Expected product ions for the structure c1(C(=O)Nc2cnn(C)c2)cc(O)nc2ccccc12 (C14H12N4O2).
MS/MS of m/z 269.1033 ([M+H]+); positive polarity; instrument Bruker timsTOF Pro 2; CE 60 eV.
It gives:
77.039 (25, C6H5+), 89.039 (498), 101.040 (45), 116.050 (999, C8H6N+), 127.042 (160, C9H5N+), 128.049 (109, C9H6N+), 144.044 (45, C9H6NO+), 145.053 (134)
